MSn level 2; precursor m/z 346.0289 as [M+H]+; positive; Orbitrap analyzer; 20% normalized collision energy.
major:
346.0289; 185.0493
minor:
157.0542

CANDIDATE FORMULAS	C12H13Cl2N5OS (-0.5 ppm), C13H10F2NO6P (+0.7 ppm), C15H14ClF2NS2 (-2.3 ppm), C10H11F3NO7P (-2.6 ppm), C8H14ClFN5O3PS (-3.3 ppm); 54 CHNOPSFCl formulas within 5 ppm
FORMULA	C12H13Cl2N5OS
FRAGMENTS	185.0493 C6H9N4OS+, 157.0542 C5H9N4S+
SMILES	Nn1c(CC)nnc1SCC(=O)Nc1cc(Cl)cc(Cl)c1
